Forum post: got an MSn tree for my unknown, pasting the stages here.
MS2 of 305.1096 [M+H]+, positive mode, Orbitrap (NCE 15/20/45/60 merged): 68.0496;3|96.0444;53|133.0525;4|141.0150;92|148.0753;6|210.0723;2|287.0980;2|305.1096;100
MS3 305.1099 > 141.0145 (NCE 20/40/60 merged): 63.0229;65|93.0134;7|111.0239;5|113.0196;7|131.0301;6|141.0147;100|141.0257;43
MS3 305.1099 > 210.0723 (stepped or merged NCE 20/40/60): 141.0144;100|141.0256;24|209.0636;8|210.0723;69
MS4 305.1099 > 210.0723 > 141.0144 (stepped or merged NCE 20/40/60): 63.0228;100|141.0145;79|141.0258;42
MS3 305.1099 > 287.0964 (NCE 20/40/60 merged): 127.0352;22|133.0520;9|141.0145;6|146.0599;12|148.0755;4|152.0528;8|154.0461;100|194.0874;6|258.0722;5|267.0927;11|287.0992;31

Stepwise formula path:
C16H15F2N2O2+ -(C9H12N2O)-> C7H3F2O+
C16H15F2N2O2+ -(C5H5NO)-> C11H10F2NO+ -(C4H7N)-> C7H3F2O+
So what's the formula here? C16H14F2N2O2. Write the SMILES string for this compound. O=C(c1c(F)cccc1F)N1CC(COc2cccnc2)C1.
